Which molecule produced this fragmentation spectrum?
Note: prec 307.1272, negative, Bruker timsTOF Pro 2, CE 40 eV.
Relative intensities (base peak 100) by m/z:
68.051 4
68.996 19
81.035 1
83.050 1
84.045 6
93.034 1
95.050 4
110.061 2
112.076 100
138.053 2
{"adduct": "[M-H]-", "neutral_mass": "308.1348", "precursor_ion": "C13H18F3N2O3-", "fragments": "112.076 C6H10NO-, 95.050 C6H7O-, 84.045 C4H6NO-, 68.996 CF3-, 68.051 C4H6N-", "formula": "C13H19F3N2O3", "rdbe": "4", "groups": "alcohol, urea, trifluoromethyl", "smiles": "O=C(NC1C2COCC21)N1CCCC(O)(C(F)(F)F)CC1"}
